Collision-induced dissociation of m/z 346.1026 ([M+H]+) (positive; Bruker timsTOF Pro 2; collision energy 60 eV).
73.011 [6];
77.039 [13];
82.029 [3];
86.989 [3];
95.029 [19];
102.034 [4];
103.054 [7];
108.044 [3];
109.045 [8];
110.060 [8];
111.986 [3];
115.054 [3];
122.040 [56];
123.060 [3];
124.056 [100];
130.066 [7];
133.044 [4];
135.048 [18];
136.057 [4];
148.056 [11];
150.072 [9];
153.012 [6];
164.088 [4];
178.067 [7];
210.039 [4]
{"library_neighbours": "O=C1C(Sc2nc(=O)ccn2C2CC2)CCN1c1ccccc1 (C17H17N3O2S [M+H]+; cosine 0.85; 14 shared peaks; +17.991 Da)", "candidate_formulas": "C17H16FN3O2S (+1.7 ppm), C14H20NO7P (-7.0 ppm), C11H17Cl2N9 (-8.9 ppm); 82 CHNOPSFCl formulas within 10 ppm", "formula": "C17H16FN3O2S", "fragments": "124.056 C7H7FN+, 122.040 C7H5FN+, 95.029 C6H4F+", "groups": "lactam; thioether; benzene ring; pyrimidine; aryl fluoride", "smiles": "O=C1C(Sc2nc(=O)ccn2C2CC2)CCN1c1ccccc1F", "name": "1-cyclopropyl-2-{[1-(2-fluorophenyl)-2-oxopyrrolidin-3-yl]sulfanyl}-1,4-dihydropyrimidin-4-one"}
